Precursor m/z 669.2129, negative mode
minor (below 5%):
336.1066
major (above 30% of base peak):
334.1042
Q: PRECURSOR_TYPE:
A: [2M-H]-
Q: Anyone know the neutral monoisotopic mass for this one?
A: 335.1104
Q: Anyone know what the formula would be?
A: C16H18FN3O2S
Q: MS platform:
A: Bruker timsTOF Pro 2
Q: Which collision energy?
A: 40 eV
Q: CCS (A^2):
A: 233.8
